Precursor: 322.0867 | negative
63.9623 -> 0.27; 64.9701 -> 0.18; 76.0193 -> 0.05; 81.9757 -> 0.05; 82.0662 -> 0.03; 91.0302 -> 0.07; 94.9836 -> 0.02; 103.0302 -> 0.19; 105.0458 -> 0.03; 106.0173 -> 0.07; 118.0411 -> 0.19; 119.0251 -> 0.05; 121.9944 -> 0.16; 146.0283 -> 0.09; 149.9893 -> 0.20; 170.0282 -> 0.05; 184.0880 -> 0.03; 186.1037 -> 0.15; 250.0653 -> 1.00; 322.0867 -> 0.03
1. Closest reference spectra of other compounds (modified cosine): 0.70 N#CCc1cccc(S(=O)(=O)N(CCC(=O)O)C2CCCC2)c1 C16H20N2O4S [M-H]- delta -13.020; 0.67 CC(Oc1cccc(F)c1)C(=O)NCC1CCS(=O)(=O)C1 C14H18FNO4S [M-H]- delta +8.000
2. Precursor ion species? [M-H]-
3. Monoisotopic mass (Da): 323.0940
4. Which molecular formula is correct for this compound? C14H17N3O4S
5. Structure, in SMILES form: N#Cc1cncc(S(=O)(=O)N(CCC(=O)O)C2CCCC2)c1
6. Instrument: Orbitrap ID-X, MSn scans merged into one pseudo-MS2
7. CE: NCE 15/20/40/60 merged
